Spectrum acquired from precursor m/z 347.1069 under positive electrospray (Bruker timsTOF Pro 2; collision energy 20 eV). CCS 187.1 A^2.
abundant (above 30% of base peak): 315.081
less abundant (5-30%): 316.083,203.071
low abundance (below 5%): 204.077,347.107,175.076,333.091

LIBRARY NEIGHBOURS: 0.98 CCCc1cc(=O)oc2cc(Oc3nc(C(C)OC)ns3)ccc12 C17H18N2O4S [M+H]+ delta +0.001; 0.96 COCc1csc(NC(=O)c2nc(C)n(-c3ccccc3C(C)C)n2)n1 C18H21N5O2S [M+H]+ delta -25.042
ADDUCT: [M+H]+
CANDIDATE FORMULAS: C17H16ClFN4O (-0.1 ppm), C10H24ClN4O3PS (+0.3 ppm), C17H18N2O4S (+2.6 ppm); 95 CHNOPSFCl formulas within 10 ppm
FORMULA: C17H18N2O4S
PRECURSOR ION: C17H19N2O4S+
FRAGMENTS: 315.081 C16H15N2O3S+, 203.071 C12H11O3+
GROUPS: methoxy; benzene ring
SMILES: COC(C)c1nsc(Oc2ccc3c(C(C)C)cc(=O)oc3c2)n1
NAME: 7-{[3-(1-methoxyethyl)-1,2,4-thiadiazol-5-yl]oxy}-4-(propan-2-yl)-2H-chromen-2-one
